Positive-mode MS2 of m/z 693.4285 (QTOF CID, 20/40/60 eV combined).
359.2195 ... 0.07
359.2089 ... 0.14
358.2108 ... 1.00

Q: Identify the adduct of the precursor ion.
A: [2M+Na]+
Q: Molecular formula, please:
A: C18H29N3O3
Q: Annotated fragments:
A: 358.2108 C18H29N3NaO3+
